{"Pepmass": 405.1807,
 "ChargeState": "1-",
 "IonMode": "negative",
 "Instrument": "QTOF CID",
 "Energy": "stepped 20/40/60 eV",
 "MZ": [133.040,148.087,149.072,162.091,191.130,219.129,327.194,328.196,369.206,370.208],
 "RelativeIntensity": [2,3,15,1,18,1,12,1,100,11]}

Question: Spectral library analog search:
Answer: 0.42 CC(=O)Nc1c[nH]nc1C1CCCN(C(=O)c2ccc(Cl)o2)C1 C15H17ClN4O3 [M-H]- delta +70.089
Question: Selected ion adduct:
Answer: [M+Cl]-
Question: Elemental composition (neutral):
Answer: C19H26N6O2
Question: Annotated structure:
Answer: CCc1nc(C2CCN(CC(=O)Nc3ccc(NC(C)=O)cc3)CC2)n[nH]1
